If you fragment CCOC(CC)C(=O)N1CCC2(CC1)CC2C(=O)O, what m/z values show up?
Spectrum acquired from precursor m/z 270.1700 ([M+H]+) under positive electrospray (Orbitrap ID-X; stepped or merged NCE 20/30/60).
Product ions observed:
270.1703 611 C14H24NO4+
206.1178 231 C12H16NO2+
156.1019 509 C8H14NO2+
138.0913 397 C8H12NO+
93.0695 152 C7H9+
91.0538 110 C7H7+
87.0803 890 C5H11O+
59.0489 999 C3H7O+
